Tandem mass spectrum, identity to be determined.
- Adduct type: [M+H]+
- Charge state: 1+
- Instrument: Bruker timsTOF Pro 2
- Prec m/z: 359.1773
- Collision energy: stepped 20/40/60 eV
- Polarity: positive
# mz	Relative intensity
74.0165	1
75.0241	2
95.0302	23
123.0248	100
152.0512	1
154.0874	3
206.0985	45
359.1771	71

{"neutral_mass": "358.1693", "precursor_ion": "C20H24FN2O3+", "fragments": "206.0985 C12H13FNO+, 123.0248 C7H4FO+, 95.0302 C6H4F+", "formula": "C20H23FN2O3", "rdbe": "10", "groups": "amide, methoxy, aniline nitrogen, benzene ring, piperidine, aryl fluoride", "smiles": "COc1cc(NC2CCCN(C(=O)c3ccc(F)cc3)C2)cc(OC)c1", "name": "N-(3,5-dimethoxyphenyl)-1-(4-fluorobenzoyl)piperidin-3-amine"}
